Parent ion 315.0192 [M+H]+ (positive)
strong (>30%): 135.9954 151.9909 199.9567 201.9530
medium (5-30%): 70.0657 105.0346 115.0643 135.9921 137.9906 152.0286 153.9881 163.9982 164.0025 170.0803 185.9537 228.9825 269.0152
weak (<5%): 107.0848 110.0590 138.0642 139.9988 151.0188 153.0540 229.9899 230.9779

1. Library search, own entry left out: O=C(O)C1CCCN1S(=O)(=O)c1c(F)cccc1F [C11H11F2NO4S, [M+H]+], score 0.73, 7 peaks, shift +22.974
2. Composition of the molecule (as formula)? C12H11ClN2O4S
3. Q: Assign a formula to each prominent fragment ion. 269.0152 C11H10ClN2O2S+, 228.9825 C8H6ClN2O2S+, 199.9567 C7H3ClNO2S+, 135.9954 C7H3ClN+, 115.0643 C5H9NO2+, 70.0657 C4H8N+
4. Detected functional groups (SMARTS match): carboxylic acid; nitrile; sulfonamide; benzene ring; aryl chloride
5. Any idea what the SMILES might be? C=CCN(CC(=O)O)S(=O)(=O)c1ccc(Cl)cc1C#N
6. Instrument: Bruker timsTOF Pro 2
7. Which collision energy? 40 eV
8. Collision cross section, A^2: 163.8
